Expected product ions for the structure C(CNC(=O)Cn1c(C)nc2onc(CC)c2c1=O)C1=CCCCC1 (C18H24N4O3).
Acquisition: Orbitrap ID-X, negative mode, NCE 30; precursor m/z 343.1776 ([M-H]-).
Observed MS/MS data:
mass abundance annotation
41.9980 5 CNO-
97.0400 7
135.0556 5
151.0378 8 C6H5N3O2-
165.0659 6
178.0613 19 C8H8N3O2-
192.0768 100 C9H10N3O2-
343.1763 17 C18H23N4O3-
